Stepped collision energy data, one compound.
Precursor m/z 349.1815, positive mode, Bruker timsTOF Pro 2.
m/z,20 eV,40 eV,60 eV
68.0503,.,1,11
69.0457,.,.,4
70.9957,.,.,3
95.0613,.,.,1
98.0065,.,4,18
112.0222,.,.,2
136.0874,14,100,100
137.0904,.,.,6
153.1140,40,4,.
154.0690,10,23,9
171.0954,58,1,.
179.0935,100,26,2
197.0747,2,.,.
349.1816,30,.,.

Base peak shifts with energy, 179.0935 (C8H11N4O+) first, then 136.0874 (C7H10N3+) at the top of the ramp.
{"adduct": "[M+H]+", "fragments": "179.0935 C8H11N4O+; 171.0954 C8H15N2S+; 154.0690 C8H12NS+; 153.1140 C7H13N4+; 136.0874 C7H10N3+; 98.0065 C4H4NS+; 68.0503 C4H6N+", "formula": "C16H24N6OS", "smiles": "Cc1nc2n(n1)CCCC2NC(=O)NCc1csc(C(C)(C)C)n1"}
